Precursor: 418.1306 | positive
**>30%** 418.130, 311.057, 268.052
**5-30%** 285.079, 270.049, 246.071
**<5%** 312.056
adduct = [M+Na]+
formula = C20H21N5O2S
precursor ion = C20H21N5NaO2S+
fragments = 311.057 C13H12N4NaO2S+; 285.079 C12H14N4NaOS+; 268.052 C12H11N3NaOS+; 246.071 C12H12N3OS+
smiles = CCn1c(SCC(=O)NC(=O)NCc2ccccc2)nnc1-c1ccccc1
instrument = Bruker timsTOF Pro 2
collision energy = 20 eV
ccs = 189.3
